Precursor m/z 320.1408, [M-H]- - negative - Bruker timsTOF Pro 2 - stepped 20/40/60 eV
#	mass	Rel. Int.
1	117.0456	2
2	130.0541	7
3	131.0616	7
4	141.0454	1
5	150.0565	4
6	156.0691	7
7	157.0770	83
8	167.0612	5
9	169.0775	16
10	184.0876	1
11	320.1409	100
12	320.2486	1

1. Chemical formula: C19H19N3O2
2. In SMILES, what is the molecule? n1c(C2CCCN2C(=O)c2cccc(OC)c2)[nH]c2ccccc12
